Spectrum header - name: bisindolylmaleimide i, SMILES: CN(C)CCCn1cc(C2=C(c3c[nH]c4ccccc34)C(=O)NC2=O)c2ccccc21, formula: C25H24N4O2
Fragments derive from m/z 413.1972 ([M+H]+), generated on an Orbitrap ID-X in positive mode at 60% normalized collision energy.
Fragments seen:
Ion at 58.0652, int. 100; Ion at 86.0964, int. 36; Ion at 106.0651, int. 17; Ion at 118.0652, int. 4; Ion at 130.0652, int. 44; Ion at 142.0652, int. 3; Ion at 154.0652, int. 23; Ion at 182.0603, int. 39; Ion at 197.0711, int. 4; Ion at 225.0663, int. 11; Ion at 249.0662, int. 10; Ion at 256.0997, int. 5; Ion at 269.1078, int. 21; Ion at 271.1234, int. 7; Ion at 297.1026, int. 10; Ion at 297.1396, int. 4
